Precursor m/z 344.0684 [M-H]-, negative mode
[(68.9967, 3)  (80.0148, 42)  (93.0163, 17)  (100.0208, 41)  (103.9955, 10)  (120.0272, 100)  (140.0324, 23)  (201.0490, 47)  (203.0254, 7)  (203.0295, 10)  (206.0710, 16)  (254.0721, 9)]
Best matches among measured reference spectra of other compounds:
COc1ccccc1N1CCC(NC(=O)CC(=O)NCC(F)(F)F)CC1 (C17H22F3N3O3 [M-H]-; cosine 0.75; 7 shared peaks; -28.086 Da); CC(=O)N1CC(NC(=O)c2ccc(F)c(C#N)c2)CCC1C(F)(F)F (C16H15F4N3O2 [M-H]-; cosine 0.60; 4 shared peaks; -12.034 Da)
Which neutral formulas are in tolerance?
C14H14F3N3O2S (-0.6 ppm), C9H18ClFN5O4P (-3.5 ppm), C10H16N7O3PS (-4.7 ppm), C11H13ClF5N5 (-6.6 ppm), C14H9F2N7O2 (-8.4 ppm); 95 CHNOPSFCl formulas within 10 ppm
Which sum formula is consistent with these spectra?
C14H14F3N3O2S
Formula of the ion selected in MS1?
C14H13F3N3O2S-
Loss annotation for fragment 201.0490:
C3H4F3NO2
Structure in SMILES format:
O=C(CS(=O)Cc1ccc(-n2cccn2)cc1)NCC(F)(F)F
Instrument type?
Bruker timsTOF Pro 2
CE:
40 eV
CCS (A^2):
177.5
